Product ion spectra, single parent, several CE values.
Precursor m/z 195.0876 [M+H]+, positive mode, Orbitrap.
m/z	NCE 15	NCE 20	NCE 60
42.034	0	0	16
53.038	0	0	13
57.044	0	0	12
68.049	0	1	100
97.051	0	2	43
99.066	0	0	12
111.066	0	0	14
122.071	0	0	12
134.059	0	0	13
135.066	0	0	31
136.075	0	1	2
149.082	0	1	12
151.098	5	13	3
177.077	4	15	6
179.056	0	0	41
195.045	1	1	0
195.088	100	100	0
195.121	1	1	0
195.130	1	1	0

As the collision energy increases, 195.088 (C8H11N4O2+) gives way to 68.049 (C4H6N+) as the dominant ion.
Q: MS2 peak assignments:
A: 179.056 C7H7N4O2+; 177.077 C8H9N4O+; 151.098 C7H11N4+; 149.082 C7H9N4+; 135.066 C6H7N4+; 134.059 C6H6N4+; 122.071 C6H8N3+; 111.066 C4H7N4+
Q: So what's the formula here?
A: C8H10N4O2
Q: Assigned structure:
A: CC1=C(C(=O)O)Cn2ncnc2N1C
